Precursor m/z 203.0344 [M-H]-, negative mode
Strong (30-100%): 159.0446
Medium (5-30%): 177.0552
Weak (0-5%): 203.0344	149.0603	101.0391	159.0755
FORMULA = C11H8O4
FRAGMENTS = 159.0446 C10H7O2-
GROUPS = carboxylic acid, benzene ring
SMILES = Cc1c(C(=O)O)oc2ccccc2c1=O
INSTRUMENT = Orbitrap ID-X
COLLISION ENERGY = stepped or merged NCE 15/20/60
